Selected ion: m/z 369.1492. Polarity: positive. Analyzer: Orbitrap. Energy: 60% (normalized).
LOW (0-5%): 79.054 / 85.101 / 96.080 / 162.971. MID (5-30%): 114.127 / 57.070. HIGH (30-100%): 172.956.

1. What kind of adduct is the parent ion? [M+H]+
2. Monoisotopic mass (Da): 368.1422
3. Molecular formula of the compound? C19H26Cl2N2O
4. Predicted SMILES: CC(C)(C)CCN1CC2C(CNC(=O)c3cc(Cl)cc(Cl)c3)C2C1
